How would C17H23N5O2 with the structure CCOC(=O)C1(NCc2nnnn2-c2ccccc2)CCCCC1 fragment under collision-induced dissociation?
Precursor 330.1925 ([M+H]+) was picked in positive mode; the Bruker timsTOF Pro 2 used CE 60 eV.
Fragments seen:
# MZ;RA;Ion
77.039;9.9;C6H5+
79.054;32.6;C6H7+
81.070;100.0;C6H9+
92.051;2.5;C6H6N+
93.069;2.9;C7H9+
104.050;3.4;C7H6N+
109.065;2.2;C7H9O+
110.097;67.7;C7H12N+
119.061;5.4;
126.128;2.5;C8H16N+
127.076;7.7;C7H11O2+
131.061;5.8;
Ion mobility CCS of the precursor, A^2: 182.0
